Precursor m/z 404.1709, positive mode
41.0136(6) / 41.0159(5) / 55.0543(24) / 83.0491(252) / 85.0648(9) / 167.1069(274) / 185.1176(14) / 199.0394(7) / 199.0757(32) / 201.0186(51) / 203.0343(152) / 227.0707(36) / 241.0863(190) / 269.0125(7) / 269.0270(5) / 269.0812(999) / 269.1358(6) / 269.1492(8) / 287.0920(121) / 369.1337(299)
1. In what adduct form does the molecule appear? [M+NH4]+
2. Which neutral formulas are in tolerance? C12H24F2N6O2S2 (+0.1 ppm), C22H26O2S2 (-0.9 ppm), C13H28FN4O2PS2 (-1.2 ppm), C21H22O7 (+1.4 ppm), C17H21F3N4OS (-4.5 ppm); 63 CHNOPSFCl formulas within 5 ppm
3. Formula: C21H22O7
4. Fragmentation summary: 369.1337 C21H21O6+; 269.0812 C16H13O4+; 167.1069 C10H15O2+
5. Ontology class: Coumarins and derivatives / Furanocoumarins
6. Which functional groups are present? ester, alcohol, benzene ring, furan
7. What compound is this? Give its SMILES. CC=C(C)C(=O)OC(C)(C)C(O)COc1c2occc2cc2ccc(=O)oc12
8. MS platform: Orbitrap ID-X
9. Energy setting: NCE 20
